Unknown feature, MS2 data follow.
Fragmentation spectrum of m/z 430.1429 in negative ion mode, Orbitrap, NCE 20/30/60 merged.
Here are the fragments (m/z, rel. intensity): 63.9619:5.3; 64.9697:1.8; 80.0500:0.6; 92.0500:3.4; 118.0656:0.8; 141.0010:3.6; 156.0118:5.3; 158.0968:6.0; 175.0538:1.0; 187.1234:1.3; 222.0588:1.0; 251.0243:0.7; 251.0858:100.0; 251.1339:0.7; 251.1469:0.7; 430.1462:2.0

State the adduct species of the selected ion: [M-H]-. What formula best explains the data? C21H25N3O5S. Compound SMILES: C1C(NS(=O)(=O)c2ccccc2)C2CC1N(C(=O)Nc1cc(OC)cc(OC)c1)C2.
